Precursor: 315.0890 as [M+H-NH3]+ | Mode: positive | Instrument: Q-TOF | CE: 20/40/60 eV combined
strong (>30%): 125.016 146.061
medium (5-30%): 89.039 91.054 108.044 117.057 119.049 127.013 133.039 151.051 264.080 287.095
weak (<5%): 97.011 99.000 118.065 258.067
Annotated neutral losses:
CO (carbon monoxide) to 287.095
Neutral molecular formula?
C17H18ClN3O2
Degree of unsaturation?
10
Assigned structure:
Cc1cccc(NCC(=O)NCc2cccc(Cl)c2)c1C(N)=O
